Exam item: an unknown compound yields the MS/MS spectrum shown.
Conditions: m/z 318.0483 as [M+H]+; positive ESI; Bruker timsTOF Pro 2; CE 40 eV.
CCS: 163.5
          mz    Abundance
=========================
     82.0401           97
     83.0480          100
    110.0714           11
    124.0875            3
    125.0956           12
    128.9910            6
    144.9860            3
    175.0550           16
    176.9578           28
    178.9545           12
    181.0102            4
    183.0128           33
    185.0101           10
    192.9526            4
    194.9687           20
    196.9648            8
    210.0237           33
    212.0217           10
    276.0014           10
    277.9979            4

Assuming [M+H]+, what neutral mass results? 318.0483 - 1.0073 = 317.0410 Da.
Of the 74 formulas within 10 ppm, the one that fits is C12H13ClFN3O2S (+2.9 ppm, RDBE 7).
So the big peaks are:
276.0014 C9H8ClFN3O2S+, loss of propene (C3H6)
194.9687 C6H5ClFO2S+, loss of C6H9N3
192.9526 C6H3ClFO2S+, loss of C6H11N3
176.9578 C6H3ClFOS+, loss of C6H11N3O
110.0714 C5H8N3+, loss of C7H6ClFO2S
82.0401 C3H4N3+, loss of C9H10ClFO2S
Bond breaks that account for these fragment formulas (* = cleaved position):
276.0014 *n1ccc(NS(=O)(=O)c2ccc(F)cc2Cl)n1
194.9687 *S(=O)(=O)c1ccc(F)cc1Cl
192.9526 *S(=O)(=O)c1ccc(F)cc1Cl
82.0401 *Nc1ccn(*)n1
Answer: C12H13ClFN3O2S, CC(C)n1ccc(NS(=O)(=O)c2ccc(F)cc2Cl)n1
